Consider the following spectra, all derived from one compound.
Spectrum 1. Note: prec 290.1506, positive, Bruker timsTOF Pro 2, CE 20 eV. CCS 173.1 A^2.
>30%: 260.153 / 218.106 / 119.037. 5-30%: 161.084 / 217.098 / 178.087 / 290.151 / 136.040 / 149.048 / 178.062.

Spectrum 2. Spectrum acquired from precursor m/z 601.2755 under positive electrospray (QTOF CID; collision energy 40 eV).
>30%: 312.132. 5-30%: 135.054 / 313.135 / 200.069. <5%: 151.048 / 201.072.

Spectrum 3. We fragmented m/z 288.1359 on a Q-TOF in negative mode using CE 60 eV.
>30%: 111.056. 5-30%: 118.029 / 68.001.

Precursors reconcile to 289.1433 from 290.1506 as [M+H]+, 289.1431 from 601.2755 as [2M+Na]+, 289.1432 from 288.1359 as [M-H]-.
Formula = C15H19N3O3
Fragments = from the [M+H]+ precursor, 178.062 C8H8N3O2+
Smiles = CC(C)Oc1ccc(-c2nonc2NC(=O)C(C)C)cc1
